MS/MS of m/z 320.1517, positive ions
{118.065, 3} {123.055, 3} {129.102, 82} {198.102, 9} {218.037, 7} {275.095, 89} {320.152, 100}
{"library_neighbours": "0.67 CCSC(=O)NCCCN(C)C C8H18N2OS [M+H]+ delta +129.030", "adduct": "[M+H]+", "candidate_formulas": "C16H22N3O2P (-1.7 ppm), C17H22ClN3O (-2.2 ppm), C9H24Cl2FN7 (-3.1 ppm); 17 CHNOPSFCl formulas within 5 ppm", "formula": "C17H22ClN3O", "groups": "amide, tertiary amine, benzene ring, aryl chloride", "smiles": "CN(C)CCCNC(=O)c1cc(-c2ccc(Cl)cc2)cn1C", "name": "4-(4-chlorophenyl)-N-[3-(dimethylamino)propyl]-1-methyl-1H-pyrrole-2-carboxamide", "instrument": "Orbitrap ID-X", "collision_energy": "20% (normalized)"}
